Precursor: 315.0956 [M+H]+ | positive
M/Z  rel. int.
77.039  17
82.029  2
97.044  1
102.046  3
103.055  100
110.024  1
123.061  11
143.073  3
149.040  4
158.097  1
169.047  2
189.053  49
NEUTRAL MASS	314.0878
FORMULA	C14H13F3N2O3
SMILES	Cc1cc(C(=O)NCCc2ccc(OC(F)(F)F)cc2)on1
INSTRUMENT	Bruker timsTOF Pro 2
COLLISION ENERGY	40 eV
CCS	166.5
